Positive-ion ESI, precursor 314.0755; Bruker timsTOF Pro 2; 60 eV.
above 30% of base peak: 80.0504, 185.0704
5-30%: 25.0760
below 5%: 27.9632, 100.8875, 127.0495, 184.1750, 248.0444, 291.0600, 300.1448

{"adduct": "[M+H]+", "formula": "C13H10F3N3O3", "smiles": "O=C(Cn1ccccc1=O)Nc1cc(C(F)(F)F)c[nH]c1=O"}
